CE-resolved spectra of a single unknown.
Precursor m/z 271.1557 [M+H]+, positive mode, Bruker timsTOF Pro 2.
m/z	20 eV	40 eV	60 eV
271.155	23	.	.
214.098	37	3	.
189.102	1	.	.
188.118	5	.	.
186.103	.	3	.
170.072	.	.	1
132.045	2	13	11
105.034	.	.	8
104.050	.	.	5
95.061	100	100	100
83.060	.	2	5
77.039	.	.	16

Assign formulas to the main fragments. 214.098 C12H12N3O+; 132.045 C8H6NO+; 95.061 C5H7N2+; 77.039 C6H5+
Based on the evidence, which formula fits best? C15H18N4O
Structure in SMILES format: c1cccc(NCc2nccn2C)c1C(=O)NC1CC1
